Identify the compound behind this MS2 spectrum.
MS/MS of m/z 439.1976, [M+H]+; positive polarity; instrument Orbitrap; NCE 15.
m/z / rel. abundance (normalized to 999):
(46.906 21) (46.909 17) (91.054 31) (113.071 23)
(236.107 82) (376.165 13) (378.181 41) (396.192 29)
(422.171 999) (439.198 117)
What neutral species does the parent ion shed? H3N (ammonia) to 422.171. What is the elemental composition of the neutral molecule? C23H26N4O5. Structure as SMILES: NC(=O)NCCCC(NC(=O)Cn1ccc2cc(OCc3ccccc3)ccc21)C(=O)O. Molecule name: EiM08-11065.
